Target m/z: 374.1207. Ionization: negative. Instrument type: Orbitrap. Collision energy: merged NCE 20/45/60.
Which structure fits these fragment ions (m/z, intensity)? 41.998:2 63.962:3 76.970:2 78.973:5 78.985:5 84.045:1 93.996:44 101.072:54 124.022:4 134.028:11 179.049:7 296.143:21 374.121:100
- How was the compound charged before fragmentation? [M-H]-
- Empirical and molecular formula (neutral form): C15H25N3O4S2
- Predicted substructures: amide, tertiary amine, sulfonamide, morpholine, thiophene
- Can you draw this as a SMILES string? c1csc(C(CNC(=O)C(C)(C)NS(C)(=O)=O)N2CCOCC2)c1
